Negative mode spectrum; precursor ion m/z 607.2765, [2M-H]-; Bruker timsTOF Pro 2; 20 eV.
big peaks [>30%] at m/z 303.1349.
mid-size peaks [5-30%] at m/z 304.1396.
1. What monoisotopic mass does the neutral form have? 304.1423
2. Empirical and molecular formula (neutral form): C16H20N2O4
